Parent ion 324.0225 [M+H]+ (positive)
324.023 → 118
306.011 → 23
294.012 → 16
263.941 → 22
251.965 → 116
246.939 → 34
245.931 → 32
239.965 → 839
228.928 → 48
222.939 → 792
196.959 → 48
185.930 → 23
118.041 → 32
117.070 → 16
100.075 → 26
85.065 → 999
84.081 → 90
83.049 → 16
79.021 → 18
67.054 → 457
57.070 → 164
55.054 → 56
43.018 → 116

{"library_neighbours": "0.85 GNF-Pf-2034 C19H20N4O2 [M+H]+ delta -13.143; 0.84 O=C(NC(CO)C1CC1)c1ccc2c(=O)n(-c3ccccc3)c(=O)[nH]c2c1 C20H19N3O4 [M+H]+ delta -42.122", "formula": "C14H14BrNO3", "precursor_ion": "C14H15BrNO3+", "fragments": "251.965 C10H7BrNO2+; 239.965 C9H7BrNO2+; 222.939 C9H4BrO2+; 85.065 C5H9O+; 84.081 C5H10N+; 67.054 C5H7+; 57.070 C4H9+; 43.018 C2H3O+", "diagnostic_ions": "57.070 = butyl cation", "smiles": "O=C(NCC1CCCO1)c1cc2cc(Br)ccc2o1", "instrument": "Orbitrap ID-X", "collision_energy": "NCE 30"}
